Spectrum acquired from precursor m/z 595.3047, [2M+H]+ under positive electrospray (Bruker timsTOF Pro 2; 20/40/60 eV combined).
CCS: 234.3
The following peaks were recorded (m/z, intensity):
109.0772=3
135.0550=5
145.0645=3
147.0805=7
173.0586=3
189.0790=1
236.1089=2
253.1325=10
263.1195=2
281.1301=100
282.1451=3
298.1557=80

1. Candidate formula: C17H19N3O2
2. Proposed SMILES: COc1cccc2c1CCC2(N)C(=O)NCc1cccnc1
